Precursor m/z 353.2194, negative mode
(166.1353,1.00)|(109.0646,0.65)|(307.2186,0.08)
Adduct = [M+HCOO]-
Neutral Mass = 308.2212
Formula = C16H28N4O2
Smiles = CCc1c(NC(=O)NC2(C)CCOCC2)cnn1CC(C)C
Instrument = Bruker timsTOF Pro 2
Collision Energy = 40 eV
Ccs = 193.0
